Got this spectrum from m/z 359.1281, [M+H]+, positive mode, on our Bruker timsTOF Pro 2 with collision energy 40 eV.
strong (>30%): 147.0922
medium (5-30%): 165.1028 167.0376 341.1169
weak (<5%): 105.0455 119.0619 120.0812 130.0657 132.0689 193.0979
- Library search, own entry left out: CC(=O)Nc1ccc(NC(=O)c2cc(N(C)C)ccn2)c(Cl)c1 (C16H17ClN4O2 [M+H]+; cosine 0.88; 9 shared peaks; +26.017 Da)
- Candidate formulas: C11H21F2N4O5P (-2.6 ppm), C18H19ClN4O2 (+3.3 ppm), C10H23ClN6O4S (+5.1 ppm), C20H22O4S (-8.5 ppm), C11H24ClFN6S2 (+8.9 ppm); 94 CHNOPSFCl formulas within 10 ppm
- Empirical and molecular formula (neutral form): C18H19ClN4O2
- Composition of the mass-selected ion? C18H20ClN4O2+
- Identify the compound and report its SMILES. CC(=O)Nc1ccc(NC(=O)c2cc(N3CCCC3)ccn2)cc1Cl
